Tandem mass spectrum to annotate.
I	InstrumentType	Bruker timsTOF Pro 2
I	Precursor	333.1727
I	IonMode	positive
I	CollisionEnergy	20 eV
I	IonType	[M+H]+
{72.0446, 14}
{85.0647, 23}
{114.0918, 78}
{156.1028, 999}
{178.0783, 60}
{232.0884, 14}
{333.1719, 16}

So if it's [M+H]+, the molecule itself is 333.1727 - 1.0073 = 332.1654 Da.
Formula: C17H21FN4O2, +1.7 ppm, RDBE 9 (one of 42 candidates at 10 ppm).
Breaking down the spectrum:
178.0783 C9H9FN3+, loss of C8H13NO2
156.1028 C8H14NO2+, loss of C9H8FN3
114.0918 C6H12NO+, loss of C11H10FN3O
Substructure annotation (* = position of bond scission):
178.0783 *Nc1cc(F)ccc1-n1cccn1
156.1028 *C(=O)CCNC(=O)C(C)(C)C
114.0918 *CNC(=O)C(C)(C)C
Confirmed: CC(C)(C)C(=O)NCCC(=O)Nc1cc(F)ccc1-n1cccn1 (C17H21FN4O2).
